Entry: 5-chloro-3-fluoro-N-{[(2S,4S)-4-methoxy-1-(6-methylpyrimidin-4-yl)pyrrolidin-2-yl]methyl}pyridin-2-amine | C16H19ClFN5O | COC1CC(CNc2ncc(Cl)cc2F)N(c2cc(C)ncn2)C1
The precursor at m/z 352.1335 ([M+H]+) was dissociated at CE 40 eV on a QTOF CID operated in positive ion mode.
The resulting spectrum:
93.0450 8
97.0650 14
122.0718 7
134.0717 88
165.0905 10
174.1030 100
206.1291 87
211.0435 13
